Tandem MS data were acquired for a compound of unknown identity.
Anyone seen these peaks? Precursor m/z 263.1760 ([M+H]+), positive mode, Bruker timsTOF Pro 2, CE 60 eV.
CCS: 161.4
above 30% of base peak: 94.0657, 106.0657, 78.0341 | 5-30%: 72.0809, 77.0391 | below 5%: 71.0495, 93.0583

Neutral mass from [M+H]+: 263.1760 - 1.0073 = 262.1687 Da.
Filtering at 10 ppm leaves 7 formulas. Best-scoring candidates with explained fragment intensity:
C8H22N8S -0.3 ppm, 48%
C12H23FN2O3 -2.1 ppm, 48%
C15H22N2O2 +2.3 ppm, 100%
Scoring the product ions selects C15H22N2O2 (mass error +2.3 ppm, RDBE 6).
Main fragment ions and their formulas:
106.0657 C7H8N+, loss of C8H15NO2
94.0657 C6H8N+, loss of C9H15NO2
78.0341 C5H4N+, loss of C10H19NO2
77.0391 C6H5+, loss of C9H18N2O2
72.0809 C4H10N+, loss of C11H13NO2
71.0495 C4H7O+, loss of C11H16N2O
Structural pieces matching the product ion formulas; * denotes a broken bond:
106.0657 *CCc1ccccn1
94.0657 *Cc1ccccn1
78.0341 *c1ccccn1
72.0809 *CN(*)CCC
Our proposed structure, CCCN(CCc1ccccn1)C(=O)C1(O)CCC1, matches the formula C15H22N2O2.
